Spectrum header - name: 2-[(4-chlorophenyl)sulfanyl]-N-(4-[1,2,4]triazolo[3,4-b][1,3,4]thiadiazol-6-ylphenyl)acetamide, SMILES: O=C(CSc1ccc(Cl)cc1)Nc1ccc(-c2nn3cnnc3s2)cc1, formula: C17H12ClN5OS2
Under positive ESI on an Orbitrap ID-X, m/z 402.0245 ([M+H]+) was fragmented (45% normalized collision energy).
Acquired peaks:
44.979:0.066 (CHS+), 101.004:0.064, 118.052:0.047, 131.060:0.056, 132.055:0.554, 133.063:0.062, 144.081:0.044, 156.987:0.549 (C7H6ClS+), 159.055:0.190, 191.039:0.041, 216.046:0.071, 217.042:0.139, 218.050:0.343 (C9H8N5S+), 230.049:0.039 (C10H8N5S+), 258.044:1.000 (C11H8N5OS+), 402.024:0.057 (C17H13ClN5OS2+)
